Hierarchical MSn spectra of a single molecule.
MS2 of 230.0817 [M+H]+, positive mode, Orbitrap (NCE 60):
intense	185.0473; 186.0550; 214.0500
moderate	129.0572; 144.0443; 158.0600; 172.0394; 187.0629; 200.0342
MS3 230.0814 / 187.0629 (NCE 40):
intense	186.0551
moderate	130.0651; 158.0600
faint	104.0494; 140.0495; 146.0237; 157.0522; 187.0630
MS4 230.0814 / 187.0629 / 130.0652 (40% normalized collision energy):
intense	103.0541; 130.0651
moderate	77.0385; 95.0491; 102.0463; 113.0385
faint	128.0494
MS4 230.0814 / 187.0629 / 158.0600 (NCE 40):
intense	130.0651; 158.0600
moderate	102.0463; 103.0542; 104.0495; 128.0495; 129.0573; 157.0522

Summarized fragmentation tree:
C13H12NO3+, minus C2H3O gives C11H9NO2+, minus CHO gives C10H8NO+
What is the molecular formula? C13H11NO3. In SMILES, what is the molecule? COc1ccc2nc3occc3c(OC)c2c1. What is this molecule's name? Pteleine. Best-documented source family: Rutaceae.
